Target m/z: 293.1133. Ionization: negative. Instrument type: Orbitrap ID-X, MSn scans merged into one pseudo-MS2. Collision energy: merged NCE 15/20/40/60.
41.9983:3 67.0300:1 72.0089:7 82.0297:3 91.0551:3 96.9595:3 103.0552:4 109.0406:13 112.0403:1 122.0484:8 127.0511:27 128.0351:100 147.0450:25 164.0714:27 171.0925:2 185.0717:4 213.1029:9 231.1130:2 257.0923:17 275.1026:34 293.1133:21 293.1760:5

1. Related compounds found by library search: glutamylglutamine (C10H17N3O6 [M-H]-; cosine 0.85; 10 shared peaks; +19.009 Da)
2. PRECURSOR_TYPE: [M-H]-
3. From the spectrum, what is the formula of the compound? C14H18N2O5
4. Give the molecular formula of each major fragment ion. 275.1026 C14H15N2O4-; 164.0714 C9H10NO2-; 147.0450 C9H7O2-; 128.0351 C5H6NO3-; 127.0511 C5H7N2O2-
5. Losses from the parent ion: H2O (water) to 275.1026; C5H7NO3 (pyroglutamic acid) to 164.0714
6. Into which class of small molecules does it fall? Organic acids and derivatives > Carboxylic acids and derivatives > Amino acids, peptides, and analogues
7. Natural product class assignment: Amino acids and Peptides; Small peptides
8. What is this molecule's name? H-gamma-glu-phe-oh
9. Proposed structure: NC(CCC(=O)NC(Cc1ccccc1)C(=O)O)C(=O)O
10. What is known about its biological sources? Allium sativum, Allium cepa
